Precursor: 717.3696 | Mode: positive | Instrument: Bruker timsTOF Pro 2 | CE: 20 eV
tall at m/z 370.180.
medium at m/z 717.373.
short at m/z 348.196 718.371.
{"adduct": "[2M+Na]+", "formula": "C20H26FNO3"}
